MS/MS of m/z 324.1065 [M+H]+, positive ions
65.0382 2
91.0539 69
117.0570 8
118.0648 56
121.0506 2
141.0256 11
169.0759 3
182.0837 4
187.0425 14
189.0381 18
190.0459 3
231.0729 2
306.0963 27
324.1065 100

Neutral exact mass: 323.0994
Suggest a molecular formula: C14H12F3N5O
Which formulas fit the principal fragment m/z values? 306.0963 C14H11F3N5+, 189.0381 C6H4F3N4+, 118.0648 C8H8N+, 91.0539 C7H7+
Which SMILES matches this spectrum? OC(CNc1ccc2nnc(C(F)(F)F)n2n1)c1ccccc1
Which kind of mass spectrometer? Orbitrap ID-X
Collision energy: merged NCE 20/45/60
